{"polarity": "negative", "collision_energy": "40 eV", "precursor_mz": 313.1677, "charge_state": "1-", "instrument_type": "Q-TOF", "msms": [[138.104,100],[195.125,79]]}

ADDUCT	[M-H]-
CANDIDATE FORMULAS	C14H23FN4O3 (-1.4 ppm), C17H22N4O2 (+2.2 ppm), C13H27FO7 (+2.8 ppm), C11H24F2N4O4 (-5.0 ppm); 27 CHNOPSFCl formulas within 10 ppm
FORMULA	C17H22N4O2
PRECURSOR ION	C17H21N4O2-
FRAGMENTS	195.125 C9H15N4O-, 138.104 C7H12N3-
SMILES	CC(C)(C)c1cc(NC(=O)CNC(=O)Cc2ccccc2)[nH]n1
NAME	N-{[(3-tert-butyl-1H-pyrazol-5-yl)carbamoyl]methyl}-2-phenylacetamide
